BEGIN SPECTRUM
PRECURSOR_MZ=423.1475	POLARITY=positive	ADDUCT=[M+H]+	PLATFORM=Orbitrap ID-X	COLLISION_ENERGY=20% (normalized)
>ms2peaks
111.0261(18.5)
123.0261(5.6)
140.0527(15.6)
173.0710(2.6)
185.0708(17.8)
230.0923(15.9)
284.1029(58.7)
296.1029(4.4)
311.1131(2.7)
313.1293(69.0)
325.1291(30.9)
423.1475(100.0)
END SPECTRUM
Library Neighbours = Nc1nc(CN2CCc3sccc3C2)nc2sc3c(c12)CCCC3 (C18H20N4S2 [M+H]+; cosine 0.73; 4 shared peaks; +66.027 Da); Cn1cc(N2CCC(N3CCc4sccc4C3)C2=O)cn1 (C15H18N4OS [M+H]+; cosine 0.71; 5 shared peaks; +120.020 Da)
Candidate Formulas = C13H26Cl2F2N6O3 (-2.2 ppm), C13H30N2O9S2 (+2.3 ppm), C22H22N4O3S (-2.5 ppm), C12H27ClN4O10 (-3.2 ppm); 103 CHNOPSFCl formulas within 5 ppm
Formula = C22H22N4O3S
Smiles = c1cccc2nc3c(c(=O)n12)CN(C(=O)C1CC(=O)N(CCc2cccs2)C1)CC3
